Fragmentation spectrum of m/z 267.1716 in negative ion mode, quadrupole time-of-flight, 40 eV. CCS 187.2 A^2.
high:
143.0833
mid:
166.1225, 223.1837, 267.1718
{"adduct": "[M-H]-", "candidate_formulas": "C14H24N2O3 (+0.7 ppm), C7H21FN8O2 (+6.4 ppm), C12H21FN6 (-8.6 ppm); 11 CHNOPSFCl formulas within 10 ppm", "formula": "C14H24N2O3", "precursor_ion": "C14H23N2O3-", "fragments": "223.1837 C13H23N2O-; 143.0833 C6H11N2O2-", "neutral_losses": "CO2 (carbon dioxide) to 223.1837", "name": "2-[4-(3-cyclopentylpropanoyl)piperazin-1-yl]acetic acid", "smiles": "C(=O)(O)CN1CCN(C(=O)CCC2CCCC2)CC1"}
